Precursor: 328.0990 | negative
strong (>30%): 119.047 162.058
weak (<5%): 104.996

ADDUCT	[M-H]-
FORMULA	C18H16FNO4
SMILES	O=C(O)CC(NC(=O)c1ccc2c(c1)CCO2)c1ccc(F)cc1
INSTRUMENT	Bruker timsTOF Pro 2
COLLISION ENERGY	60 eV
CCS	196.1
